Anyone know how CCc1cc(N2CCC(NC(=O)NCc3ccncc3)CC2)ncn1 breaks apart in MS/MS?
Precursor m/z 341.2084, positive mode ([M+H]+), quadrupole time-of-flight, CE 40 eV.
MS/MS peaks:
109.0765	26
136.0879	206
162.1036	40
190.1349	193
207.1614	99
233.1404	999
341.2095	21
CCS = 179.9
